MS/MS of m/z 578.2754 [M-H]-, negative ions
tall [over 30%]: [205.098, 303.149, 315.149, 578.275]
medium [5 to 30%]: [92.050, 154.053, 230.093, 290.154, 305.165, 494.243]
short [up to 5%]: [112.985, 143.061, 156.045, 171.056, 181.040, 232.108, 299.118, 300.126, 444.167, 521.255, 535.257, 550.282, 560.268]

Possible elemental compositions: C29H38ClN9O2 (-1.8 ppm), C34H37N5O4 (-3.2 ppm), C27H39F2N7O3S (+4.1 ppm), C23H44F3N3O8S (+4.4 ppm); 168 CHNOPSFCl formulas within 5 ppm. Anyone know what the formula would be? C34H37N5O4. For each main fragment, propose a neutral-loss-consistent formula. 230.093 C12H12N3O2-, 205.098 C11H13N2O2-, 154.053 C10H6N2-, 143.061 C9H7N2-, 92.050 C6H6N-. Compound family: Anilides. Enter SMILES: Cc1c(NC(=O)c2ccc(C(C)(C)C)cc2)cccc1-c1cn(C)c(=O)c(Nc2ccc(C(=O)N3CCOCC3)cc2)n1. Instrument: Orbitrap ID-X. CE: merged NCE 20/45/60.
